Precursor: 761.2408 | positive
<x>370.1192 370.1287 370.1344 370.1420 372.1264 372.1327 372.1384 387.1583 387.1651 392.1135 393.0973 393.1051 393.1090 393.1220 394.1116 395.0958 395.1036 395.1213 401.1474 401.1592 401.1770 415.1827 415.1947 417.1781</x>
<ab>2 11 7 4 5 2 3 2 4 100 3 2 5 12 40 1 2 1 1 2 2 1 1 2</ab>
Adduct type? [2M+Na]+
Formula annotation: C20H20ClN3O2
Determine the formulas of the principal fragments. 392.1135 C20H20ClN3NaO2+
Instrument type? Bruker timsTOF Pro 2
Which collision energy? 20 eV
Collision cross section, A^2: 275.8
